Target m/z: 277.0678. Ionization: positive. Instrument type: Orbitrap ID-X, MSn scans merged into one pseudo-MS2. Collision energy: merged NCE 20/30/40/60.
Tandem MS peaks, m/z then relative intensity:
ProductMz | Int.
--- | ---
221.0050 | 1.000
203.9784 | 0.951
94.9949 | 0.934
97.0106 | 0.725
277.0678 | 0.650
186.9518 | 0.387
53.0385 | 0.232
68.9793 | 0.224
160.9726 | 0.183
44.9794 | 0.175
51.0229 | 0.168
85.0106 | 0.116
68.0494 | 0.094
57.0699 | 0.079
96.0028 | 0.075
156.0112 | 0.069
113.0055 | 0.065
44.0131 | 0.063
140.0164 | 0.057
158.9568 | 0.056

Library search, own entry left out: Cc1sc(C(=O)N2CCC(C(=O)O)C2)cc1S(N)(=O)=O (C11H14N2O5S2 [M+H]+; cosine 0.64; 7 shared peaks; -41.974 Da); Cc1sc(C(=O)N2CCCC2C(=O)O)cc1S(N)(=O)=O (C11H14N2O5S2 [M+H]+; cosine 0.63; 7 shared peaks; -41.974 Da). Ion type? [M+H]+. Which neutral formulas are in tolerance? C10H16N2O3S2 (+1.0 ppm), C12H11F3O4 (-1.5 ppm), C13H12F4S (+3.4 ppm); 22 CHNOPSFCl formulas within 5 ppm. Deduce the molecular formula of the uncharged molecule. C10H16N2O3S2. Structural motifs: amide; sulfonamide; thiophene. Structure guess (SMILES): c1c(C(=O)NC(C)CC)sc(C)c1S(N)(=O)=O.
